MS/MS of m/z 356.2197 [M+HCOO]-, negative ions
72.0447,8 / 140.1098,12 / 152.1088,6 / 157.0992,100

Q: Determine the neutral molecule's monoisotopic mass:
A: 311.2209
Q: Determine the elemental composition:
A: C16H29N3O3
Q: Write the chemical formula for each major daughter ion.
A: 157.0992 C7H13N2O2-, 152.1088 C9H14NO-, 140.1098 C8H14NO-, 72.0447 C3H6NO-
Q: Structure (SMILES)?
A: CCCNC(=O)C1CCCN(CC(=O)NC2CCOCC2)C1
Q: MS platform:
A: Bruker timsTOF Pro 2
Q: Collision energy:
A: 60 eV
Q: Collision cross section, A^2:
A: 187.5
